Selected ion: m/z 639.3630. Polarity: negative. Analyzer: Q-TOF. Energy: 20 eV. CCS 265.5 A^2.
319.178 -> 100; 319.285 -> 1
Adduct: [2M-H]-. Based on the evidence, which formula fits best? C16H24N4O3.
